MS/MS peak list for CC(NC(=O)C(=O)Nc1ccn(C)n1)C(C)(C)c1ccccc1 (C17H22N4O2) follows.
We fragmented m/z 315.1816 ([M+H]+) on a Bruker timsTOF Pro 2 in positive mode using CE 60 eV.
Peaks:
low, below 5%: 65.0387 [C5H5+], 81.0451 [C4H5N2+], 98.0713 [C4H8N3+]
mid, 5-30%: 77.0387 [C6H5+], 79.0544 [C6H7+], 96.0556 [C4H6N3+], 103.0546 [C8H7+], 124.0511 [C5H6N3O+]
high, above 30% of base peak: 91.0544, 105.0702 [C8H9+]
